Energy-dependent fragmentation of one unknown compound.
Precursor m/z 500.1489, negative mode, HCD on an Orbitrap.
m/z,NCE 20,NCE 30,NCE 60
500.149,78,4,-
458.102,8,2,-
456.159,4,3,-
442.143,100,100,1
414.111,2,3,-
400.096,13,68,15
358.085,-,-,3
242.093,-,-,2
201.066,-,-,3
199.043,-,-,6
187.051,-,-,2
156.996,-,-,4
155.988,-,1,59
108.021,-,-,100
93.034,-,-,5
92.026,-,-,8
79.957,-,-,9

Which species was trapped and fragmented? [M-H]-. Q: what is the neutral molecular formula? C24H27N3O7S. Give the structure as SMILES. C1CN(S(=O)(=O)c2ccc(OC(C)C)cc2)CCN1c1ccc(-c2ncco2)c(OCC(=O)O)c1. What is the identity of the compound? Asapiprant.
